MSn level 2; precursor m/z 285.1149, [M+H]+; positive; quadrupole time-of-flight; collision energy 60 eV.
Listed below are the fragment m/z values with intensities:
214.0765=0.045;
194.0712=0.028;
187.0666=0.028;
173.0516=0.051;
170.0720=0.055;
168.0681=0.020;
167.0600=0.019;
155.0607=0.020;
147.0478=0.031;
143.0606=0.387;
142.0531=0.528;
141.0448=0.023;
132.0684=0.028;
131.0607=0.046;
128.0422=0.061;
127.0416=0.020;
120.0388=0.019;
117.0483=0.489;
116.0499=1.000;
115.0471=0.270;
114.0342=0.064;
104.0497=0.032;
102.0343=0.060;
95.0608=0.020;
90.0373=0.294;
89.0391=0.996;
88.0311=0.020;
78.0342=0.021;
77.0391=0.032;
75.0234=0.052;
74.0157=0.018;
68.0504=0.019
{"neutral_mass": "284.1073", "precursor_ion": "C15H14FN4O+", "formula": "C15H13FN4O", "rdbe": "11", "smiles": "c1(F)c(CC)ncnc1Oc1ccc(-n2cccn2)cc1"}
